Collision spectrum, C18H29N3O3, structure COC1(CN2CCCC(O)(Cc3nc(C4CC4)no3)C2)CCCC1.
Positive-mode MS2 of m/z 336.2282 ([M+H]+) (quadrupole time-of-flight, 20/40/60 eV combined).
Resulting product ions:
peak_mz, Abundance
79.055, 4
81.071, 9
96.082, 6
112.077, 14
162.129, 3
176.144, 11
178.160, 3
180.139, 88
204.139, 5
286.192, 4
304.203, 97
336.228, 100
